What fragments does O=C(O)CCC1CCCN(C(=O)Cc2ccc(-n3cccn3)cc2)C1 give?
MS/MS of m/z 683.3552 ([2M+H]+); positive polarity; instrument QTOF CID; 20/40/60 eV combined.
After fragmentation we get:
140.107:29 157.077:6 158.117:9 185.071:32 342.182:100
